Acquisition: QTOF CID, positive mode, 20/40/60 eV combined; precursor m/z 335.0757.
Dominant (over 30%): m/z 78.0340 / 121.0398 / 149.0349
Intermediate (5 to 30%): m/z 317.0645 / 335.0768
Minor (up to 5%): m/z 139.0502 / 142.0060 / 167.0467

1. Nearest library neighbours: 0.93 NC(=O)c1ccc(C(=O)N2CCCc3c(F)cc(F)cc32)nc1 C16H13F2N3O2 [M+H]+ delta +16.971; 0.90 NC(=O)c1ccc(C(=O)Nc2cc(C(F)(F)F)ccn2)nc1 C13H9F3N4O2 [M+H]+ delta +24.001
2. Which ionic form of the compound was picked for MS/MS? [M+H]+
3. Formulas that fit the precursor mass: C15H9F3N4O2 (+2.0 ppm), C18H8F2N4O (+5.4 ppm), C15H15ClN4OS (+8.7 ppm), C13H8F6N4 (+9.3 ppm); 103 CHNOPSFCl formulas within 10 ppm
4. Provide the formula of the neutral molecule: C15H9F3N4O2
5. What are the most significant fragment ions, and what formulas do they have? 317.0645 C15H8F3N4O+; 149.0349 C7H5N2O2+; 121.0398 C6H5N2O+; 78.0340 C5H4N+
6. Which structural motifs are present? amide; nitrile; benzene ring; pyridine; trifluoromethyl
7. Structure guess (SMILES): N#Cc1ccc(NC(=O)c2ccc(C(N)=O)cn2)cc1C(F)(F)F
